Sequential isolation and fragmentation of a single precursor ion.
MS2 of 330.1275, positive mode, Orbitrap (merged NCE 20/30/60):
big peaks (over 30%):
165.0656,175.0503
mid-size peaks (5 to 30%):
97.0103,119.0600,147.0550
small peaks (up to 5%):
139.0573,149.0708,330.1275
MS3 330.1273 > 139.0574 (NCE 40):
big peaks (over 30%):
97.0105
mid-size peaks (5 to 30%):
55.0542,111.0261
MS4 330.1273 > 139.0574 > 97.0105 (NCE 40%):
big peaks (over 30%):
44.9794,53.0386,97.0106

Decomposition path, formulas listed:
C17H20N3O2S+ -(C9H9N3O2)-> C8H11S+ -(C3H6)-> C5H5S+
Determine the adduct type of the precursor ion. [M+H]+. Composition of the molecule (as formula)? C17H19N3O2S. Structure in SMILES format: CC(CNC(=O)c1ccc2[nH]c(=O)n(C)c2c1)Cc1cccs1.
